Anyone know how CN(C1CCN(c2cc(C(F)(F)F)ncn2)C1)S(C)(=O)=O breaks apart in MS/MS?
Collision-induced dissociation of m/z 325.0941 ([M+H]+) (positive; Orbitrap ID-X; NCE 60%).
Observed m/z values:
70.065	999
147.016	69
150.102	61
176.042	97
176.056	202
177.051	281
190.058	66
191.066	66
203.066	74
204.074	52
216.074	235
231.085	102
